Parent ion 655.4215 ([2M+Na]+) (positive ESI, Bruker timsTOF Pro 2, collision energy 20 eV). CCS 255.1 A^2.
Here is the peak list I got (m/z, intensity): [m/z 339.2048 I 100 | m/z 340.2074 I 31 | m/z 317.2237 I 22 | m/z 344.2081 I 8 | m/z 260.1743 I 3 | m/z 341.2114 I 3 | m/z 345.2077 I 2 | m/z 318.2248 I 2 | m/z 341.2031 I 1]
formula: C19H28N2O2
fragments: 339.2048 C19H28N2NaO2+
